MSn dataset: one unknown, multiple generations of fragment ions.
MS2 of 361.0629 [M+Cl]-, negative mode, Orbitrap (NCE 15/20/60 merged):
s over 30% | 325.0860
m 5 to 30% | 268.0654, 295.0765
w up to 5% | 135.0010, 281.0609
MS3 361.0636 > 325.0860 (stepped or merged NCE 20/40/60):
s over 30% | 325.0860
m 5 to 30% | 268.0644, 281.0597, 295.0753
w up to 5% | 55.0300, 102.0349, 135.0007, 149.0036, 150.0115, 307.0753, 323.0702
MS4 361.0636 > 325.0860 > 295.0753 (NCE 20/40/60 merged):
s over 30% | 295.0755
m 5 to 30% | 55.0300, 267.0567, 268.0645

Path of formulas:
C17H15Cl2N4O- -(ClH)-> C17H14ClN4O- -(CH2O)-> C16H12ClN4-
formula	C17H15ClN4O
smiles	c1(-c2ccc(Cl)cc2)nnc(-c2ccccc2)nc1NCCO
